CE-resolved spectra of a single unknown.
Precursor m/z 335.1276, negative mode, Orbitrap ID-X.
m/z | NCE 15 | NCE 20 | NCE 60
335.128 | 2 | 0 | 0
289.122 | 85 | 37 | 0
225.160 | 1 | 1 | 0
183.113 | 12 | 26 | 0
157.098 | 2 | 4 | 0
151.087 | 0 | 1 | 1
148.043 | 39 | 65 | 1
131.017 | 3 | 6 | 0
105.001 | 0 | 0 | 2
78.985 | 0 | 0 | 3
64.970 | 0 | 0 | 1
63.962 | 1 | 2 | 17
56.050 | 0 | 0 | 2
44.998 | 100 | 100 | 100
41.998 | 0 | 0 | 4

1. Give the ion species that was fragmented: [M+HCOO]-
2. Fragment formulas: 289.122 C12H21N2O4S-; 183.113 C9H15N2O2-; 148.043 C5H10NO2S-; 63.962 O2S-
3. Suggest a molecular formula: C12H22N2O4S
4. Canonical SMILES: COC1(CNC(=O)N2CCS(=O)(=O)CC2C)CCC1
